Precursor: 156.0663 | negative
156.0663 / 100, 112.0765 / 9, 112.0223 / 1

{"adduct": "[M-H]-", "formula": "C7H11NO3", "fragments": "112.0765 C6H10NO-", "smiles": "C1(=O)CCCCC(C(=O)O)N1", "name": "7-oxoazepane-2-carboxylic acid", "instrument": "Orbitrap ID-X, MSn scans merged into one pseudo-MS2", "collision_energy": "NCE 20/30/40/60 merged"}
